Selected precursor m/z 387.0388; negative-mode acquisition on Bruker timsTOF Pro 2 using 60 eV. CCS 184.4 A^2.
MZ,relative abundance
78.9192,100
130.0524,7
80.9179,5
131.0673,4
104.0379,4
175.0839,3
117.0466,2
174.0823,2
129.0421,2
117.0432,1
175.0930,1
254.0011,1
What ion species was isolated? [M-H]-. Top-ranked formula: C15H21BrN2O3S. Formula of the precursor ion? C15H20BrN2O3S-. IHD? 6. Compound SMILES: C=CCCCS(=O)(=O)Nc1cc(N2CCOCC2)ccc1Br.
